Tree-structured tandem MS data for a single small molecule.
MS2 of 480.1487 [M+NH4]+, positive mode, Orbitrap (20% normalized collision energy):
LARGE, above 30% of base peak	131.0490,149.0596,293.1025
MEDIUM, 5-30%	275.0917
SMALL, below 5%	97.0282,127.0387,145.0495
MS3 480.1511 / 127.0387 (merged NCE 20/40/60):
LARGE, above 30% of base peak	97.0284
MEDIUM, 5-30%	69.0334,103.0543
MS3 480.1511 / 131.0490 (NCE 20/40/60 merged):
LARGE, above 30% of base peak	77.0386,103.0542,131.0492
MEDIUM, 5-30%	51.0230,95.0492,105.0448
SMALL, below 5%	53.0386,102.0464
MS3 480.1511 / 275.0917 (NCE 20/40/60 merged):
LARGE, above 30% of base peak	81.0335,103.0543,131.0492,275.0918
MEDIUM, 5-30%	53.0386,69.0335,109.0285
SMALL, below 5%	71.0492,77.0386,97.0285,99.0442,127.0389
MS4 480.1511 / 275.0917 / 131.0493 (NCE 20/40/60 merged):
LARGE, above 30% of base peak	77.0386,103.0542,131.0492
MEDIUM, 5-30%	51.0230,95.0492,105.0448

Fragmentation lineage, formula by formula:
C22H26NO11+, minus C16H19NO8 gives C6H7O3+
C22H26NO11+, minus C13H19NO10 gives C9H7O+
C22H26NO11+, minus C7H11NO6 gives C15H15O5+, minus C6H8O4 gives C9H7O+
Formula: C22H22O11
Class: Phenylpropanoids and polyketides / Tannins
Name: 1-O-Galloyl-6-O-cinnamoylglucose
Smiles: O=C(C=Cc1ccccc1)OCC1OC(OC(=O)c2cc(O)c(O)c(O)c2)C(O)C(O)C1O
